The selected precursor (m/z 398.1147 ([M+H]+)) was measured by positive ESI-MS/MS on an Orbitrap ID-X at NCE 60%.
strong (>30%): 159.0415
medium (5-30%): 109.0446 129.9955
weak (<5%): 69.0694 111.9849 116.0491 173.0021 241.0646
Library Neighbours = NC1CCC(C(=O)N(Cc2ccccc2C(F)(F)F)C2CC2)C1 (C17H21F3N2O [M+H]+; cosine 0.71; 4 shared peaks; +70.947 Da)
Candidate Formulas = C18H18F3N3O2S (+0.6 ppm), C13H16FN9O3S (-1.7 ppm), C13H22ClFN5O4P (-1.9 ppm), C15H20ClN7O2S (-3.4 ppm), C11H15F4N9OS (+4.5 ppm); 82 CHNOPSFCl formulas within 5 ppm
Formula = C18H18F3N3O2S
Precursor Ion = C18H19F3N3O2S+
Fragments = 159.0415 C8H6F3+; 111.9849 C4H2NOS+; 109.0446 C7H6F+; 69.0694 C5H9+
Rdbe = 10
Smiles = O=C(NCc1cccc(C(F)(F)F)c1)c1csc(C(=O)NC2CCCC2)n1
Name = N2-CYCLOPENTYL-N4-{[3-(TRIFLUOROMETHYL)PHENYL]METHYL}-1,3-THIAZOLE-2,4-DICARBOXAMIDE
